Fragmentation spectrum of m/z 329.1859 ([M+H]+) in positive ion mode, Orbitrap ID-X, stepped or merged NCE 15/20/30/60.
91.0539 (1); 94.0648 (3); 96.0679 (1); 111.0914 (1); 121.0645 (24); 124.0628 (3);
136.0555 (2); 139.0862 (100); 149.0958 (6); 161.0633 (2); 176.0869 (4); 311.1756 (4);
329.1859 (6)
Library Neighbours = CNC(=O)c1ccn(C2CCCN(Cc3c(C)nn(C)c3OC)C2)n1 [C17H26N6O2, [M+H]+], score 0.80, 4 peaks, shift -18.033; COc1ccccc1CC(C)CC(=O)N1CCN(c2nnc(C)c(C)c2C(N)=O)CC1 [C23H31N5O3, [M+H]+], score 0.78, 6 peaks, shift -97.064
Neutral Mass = 328.1787
Candidate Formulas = C19H24N2O3 (-0.2 ppm), C11H26ClFN6O2 (-1.1 ppm), C12H24N8OS (-2.3 ppm), C14H27F3N2OS (-3.0 ppm); 17 CHNOPSFCl formulas within 5 ppm
Formula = C19H24N2O3
Smiles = C(=O)(CC(CC)c1ccc(OC)cc1)Nc1c(C)ccn(C)c1=O
